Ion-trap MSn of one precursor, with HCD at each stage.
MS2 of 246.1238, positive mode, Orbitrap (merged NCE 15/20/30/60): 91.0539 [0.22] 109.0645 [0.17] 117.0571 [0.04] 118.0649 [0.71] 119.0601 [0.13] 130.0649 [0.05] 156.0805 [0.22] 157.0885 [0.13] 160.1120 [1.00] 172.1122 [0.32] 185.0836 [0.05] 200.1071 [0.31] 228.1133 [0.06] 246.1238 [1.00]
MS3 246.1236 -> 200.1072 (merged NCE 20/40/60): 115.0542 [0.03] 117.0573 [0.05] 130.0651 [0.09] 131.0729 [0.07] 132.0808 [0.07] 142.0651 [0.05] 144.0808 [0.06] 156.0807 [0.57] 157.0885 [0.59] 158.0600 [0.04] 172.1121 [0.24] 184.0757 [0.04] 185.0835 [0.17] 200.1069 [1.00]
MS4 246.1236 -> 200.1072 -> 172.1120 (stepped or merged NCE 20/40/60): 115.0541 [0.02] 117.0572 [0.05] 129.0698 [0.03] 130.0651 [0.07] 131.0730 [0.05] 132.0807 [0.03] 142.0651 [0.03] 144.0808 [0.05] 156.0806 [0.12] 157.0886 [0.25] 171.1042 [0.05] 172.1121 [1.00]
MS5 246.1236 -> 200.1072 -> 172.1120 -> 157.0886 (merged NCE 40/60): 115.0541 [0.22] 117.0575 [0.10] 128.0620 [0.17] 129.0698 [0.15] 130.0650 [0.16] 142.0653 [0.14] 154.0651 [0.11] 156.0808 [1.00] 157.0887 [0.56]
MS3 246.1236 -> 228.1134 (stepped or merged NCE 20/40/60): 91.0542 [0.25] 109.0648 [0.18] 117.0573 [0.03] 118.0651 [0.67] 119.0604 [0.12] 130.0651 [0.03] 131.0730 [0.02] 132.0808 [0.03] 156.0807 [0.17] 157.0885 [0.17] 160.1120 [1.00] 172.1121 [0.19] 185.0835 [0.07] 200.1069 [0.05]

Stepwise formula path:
C13H16N3O2+ -(H2N2O)-> C13H14NO+ -(CO)-> C12H14N+ -(CH3)-> C11H11N+
C13H16N3O2+ -(H2O)-> C13H14N3O+
Precursor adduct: [M+H]+
Formula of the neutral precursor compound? C13H15N3O2
Please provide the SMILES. Cc1ccc(-n2nnc(C(=O)O)c2C(C)C)cc1
